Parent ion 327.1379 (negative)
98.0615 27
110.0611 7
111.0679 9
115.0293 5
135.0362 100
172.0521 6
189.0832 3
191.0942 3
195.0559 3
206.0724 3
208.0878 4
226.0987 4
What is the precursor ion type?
[M-H]-
Formula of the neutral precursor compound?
C16H17FN6O
Can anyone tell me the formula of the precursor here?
C16H16FN6O-
Which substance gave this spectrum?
1-(4-cyano-2-fluorophenyl)-N-methyl-N-[(4H-1,2,4-triazol-3-yl)methyl]pyrrolidine-3-carboxamide
Candidate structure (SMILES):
CN(Cc1nnc[nH]1)C(=O)C1CCN(c2ccc(C#N)cc2F)C1
Instrument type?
Bruker timsTOF Pro 2
Energy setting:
40 eV
Collision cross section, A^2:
177.7
